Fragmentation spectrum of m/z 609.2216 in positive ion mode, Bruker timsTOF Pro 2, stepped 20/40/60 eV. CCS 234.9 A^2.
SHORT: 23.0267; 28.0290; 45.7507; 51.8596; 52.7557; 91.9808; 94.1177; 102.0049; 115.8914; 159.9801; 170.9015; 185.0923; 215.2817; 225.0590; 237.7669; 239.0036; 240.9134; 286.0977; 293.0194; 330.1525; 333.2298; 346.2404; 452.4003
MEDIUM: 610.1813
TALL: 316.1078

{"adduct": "[2M+Na]+", "formula": "C14H16FN3O3", "smiles": "NC(=O)C12CCOCC1CN(C(=O)c1ccc(F)cn1)C2"}
